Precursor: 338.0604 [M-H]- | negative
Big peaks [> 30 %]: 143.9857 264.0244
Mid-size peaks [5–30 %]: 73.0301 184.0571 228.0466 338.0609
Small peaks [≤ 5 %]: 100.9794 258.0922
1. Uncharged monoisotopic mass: 339.0674
2. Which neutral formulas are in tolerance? C16H15ClFNO4 (+0.9 ppm), C9H21Cl2FN3O3P (-1.4 ppm), C10H20Cl2FNO6 (+7.4 ppm), C13H9N9OS (+7.7 ppm); 94 CHNOPSFCl formulas within 10 ppm
3. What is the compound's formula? C16H15ClFNO4
4. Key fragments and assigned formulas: 264.0244 C13H8ClFNO2-; 228.0466 C13H7FNO2-; 184.0571 C12H7FN-; 143.9857 C5H3ClNO2-; 73.0301 C3H5O2-
5. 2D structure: COC(=O)CC(C)(NC(=O)c1ccoc1Cl)c1ccc(F)cc1
6. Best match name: methyl 3-[(2-chlorofuran-3-yl)formamido]-3-(4-fluorophenyl)butanoate
7. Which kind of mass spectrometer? Bruker timsTOF Pro 2
8. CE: 20/40/60 eV combined
9. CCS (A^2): 173.0
